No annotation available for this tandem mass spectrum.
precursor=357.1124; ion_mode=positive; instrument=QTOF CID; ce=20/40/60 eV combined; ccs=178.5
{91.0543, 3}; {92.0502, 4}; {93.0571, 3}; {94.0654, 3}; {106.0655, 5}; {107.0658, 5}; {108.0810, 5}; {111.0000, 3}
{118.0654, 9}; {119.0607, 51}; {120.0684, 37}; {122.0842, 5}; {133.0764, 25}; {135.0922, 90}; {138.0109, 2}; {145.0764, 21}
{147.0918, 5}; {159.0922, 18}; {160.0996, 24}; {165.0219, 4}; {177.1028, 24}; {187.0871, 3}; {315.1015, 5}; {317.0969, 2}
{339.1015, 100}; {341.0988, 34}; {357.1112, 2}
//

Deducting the [M+H]+ adduct from the precursor gives 357.1124 - 1.0073 = 356.1051 Da.
Taking C18H17ClN4O2 from the 106 candidates at 10 ppm (+3.1 ppm error, RDBE 12).
Fragment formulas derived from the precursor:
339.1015 C18H16ClN4O+, loss of water (H2O)
135.0922 C8H11N2+, loss of C10H7ClN2O2
133.0764 C8H9N2+, loss of C10H9ClN2O2
120.0684 C7H8N2+, loss of C11H10ClN2O2
119.0607 C7H7N2+, loss of C11H11ClN2O2
Fragment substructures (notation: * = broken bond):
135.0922 *CNc1ccccc1N(*)C
133.0764 *CNc1ccccc1N(*)C
120.0684 *Nc1ccccc1N(*)C
119.0607 *Nc1ccccc1N(*)C
Conclusion: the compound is c1c(Cl)cccc1-c1noc(CNc2ccccc2N(C)C(C)=O)n1, formula C18H17ClN4O2.
